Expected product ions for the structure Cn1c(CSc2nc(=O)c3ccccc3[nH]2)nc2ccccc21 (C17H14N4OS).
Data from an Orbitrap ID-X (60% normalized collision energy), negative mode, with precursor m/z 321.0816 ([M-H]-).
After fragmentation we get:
m/e	norm. int.	Ion
41.998	78	CNO-
57.975	31
115.029	5	C7H3N2-
116.037	82	C7H4N2-
117.045	3	C7H5N2-
131.061	5	C8H7N2-
145.040	23	C8H5N2O-
148.009	26	C7H4N2S-
156.056	6
161.017	6	C8H5N2S-
174.996	3	C8H3N2OS-
176.004	100	C8H4N2OS-
177.012	6	C8H5N2OS-
189.012	54	C9H5N2OS-
273.077	5
274.084	4
275.093	8
287.093	12
289.108	4
306.057	19	C16H10N4OS-
